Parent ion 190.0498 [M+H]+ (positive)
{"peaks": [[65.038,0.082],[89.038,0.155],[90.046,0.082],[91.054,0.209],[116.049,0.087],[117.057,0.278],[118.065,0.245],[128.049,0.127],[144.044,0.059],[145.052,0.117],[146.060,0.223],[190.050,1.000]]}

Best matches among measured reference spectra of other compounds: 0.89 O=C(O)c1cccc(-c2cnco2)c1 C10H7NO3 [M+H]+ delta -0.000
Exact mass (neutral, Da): 189.0426
From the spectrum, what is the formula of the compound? C10H7NO3
Parent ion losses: CO2 (carbon dioxide) to 146.060
So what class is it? Quinoline carboxylic acids
Please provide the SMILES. O=C(O)c1ccc(O)c2ncccc12
Which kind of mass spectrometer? Orbitrap ID-X, MSn scans merged into one pseudo-MS2
Collision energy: NCE 20/40/60 merged
